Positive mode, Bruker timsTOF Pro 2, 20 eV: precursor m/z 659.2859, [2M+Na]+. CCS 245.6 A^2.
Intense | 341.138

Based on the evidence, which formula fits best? C19H18N4O. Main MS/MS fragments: 341.138 C19H18N4NaO+.
